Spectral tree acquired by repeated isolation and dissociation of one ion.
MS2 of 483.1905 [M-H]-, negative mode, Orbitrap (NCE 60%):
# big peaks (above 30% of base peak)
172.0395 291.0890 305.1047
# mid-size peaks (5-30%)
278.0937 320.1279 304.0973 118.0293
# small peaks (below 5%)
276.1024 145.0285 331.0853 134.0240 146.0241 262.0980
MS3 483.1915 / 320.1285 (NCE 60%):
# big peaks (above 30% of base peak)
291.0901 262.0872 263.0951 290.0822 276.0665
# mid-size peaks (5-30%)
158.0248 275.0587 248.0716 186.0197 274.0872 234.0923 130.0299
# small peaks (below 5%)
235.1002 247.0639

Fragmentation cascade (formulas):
C29H27N2O5-, minus C9H9NO2 gives C20H18NO3-
1. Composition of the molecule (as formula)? C29H28N2O5
2. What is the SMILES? CCOc1ccc2c(c1)c(=O)c(C(=O)c1ccc(CC)cc1)cn2CC(=O)Nc1ccccc1OC
